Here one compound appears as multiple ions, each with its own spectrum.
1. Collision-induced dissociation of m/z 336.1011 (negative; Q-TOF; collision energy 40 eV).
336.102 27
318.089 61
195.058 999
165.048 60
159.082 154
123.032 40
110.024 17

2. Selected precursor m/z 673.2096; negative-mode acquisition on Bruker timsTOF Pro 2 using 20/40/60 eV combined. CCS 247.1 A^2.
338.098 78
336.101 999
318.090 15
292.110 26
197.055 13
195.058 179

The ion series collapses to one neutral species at 337.1084 from 336.1011 as [M-H]-; 337.1084 from 673.2096 as [2M-H]-.
{"formula": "C17H20ClNO4", "fragments": "from the [2M-H]- precursor, 336.101 C17H19ClNO4-; 195.058 C11H12ClO-", "smiles": "O=C(O)C1CC1C(=O)NCC1(c2cccc(Cl)c2)CCOCC1"}
